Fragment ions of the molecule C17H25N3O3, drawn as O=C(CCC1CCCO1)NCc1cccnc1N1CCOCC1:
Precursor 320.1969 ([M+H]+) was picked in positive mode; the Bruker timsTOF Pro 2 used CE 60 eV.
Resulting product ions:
strong (>30%): 92.050 [C6H6N+] 121.077 [C7H9N2+] 133.077 [C8H9N2+]
medium (5-30%): 78.035 [C5H4N+] 85.029 [C4H5O2+] 85.053 [C4H7NO+] 94.065 [C6H8N+] 119.061 [C7H7N2+] 147.092 [C9H11N2+] 149.071 [C8H9N2O+] 149.108 [C9H13N2+] 177.103 [C10H13N2O+]
Collision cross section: 173.4
